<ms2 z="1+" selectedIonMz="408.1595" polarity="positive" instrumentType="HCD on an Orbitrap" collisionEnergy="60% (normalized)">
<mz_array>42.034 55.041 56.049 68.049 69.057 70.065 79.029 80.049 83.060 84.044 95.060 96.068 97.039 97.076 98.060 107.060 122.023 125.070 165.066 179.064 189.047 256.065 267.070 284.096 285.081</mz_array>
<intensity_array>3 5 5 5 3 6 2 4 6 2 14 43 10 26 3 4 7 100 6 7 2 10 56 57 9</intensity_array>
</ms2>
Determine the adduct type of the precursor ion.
[M+H]+
Elemental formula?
C20H21N7OS
Annotation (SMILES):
c1cnc(-c2nc(NC(CO)c3cnn(C)c3)c3c4c(sc3n2)CCCC4)cn1
